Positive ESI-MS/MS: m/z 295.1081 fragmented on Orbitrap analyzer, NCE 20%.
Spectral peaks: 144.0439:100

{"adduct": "[M+H]+", "neutral_mass": "294.1004", "precursor_ion": "C17H15N2O3+", "fragments": "144.0439 C9H6NO+", "formula": "C17H14N2O3", "rdbe": "12", "class": "Benzenoids / Benzene and substituted derivatives", "groups": "ester; amide; methoxy; benzene ring; indole", "smiles": "COC(=O)c1ccccc1NC(=O)c1c[nH]c2ccccc12", "name": "Cephalandole B"}
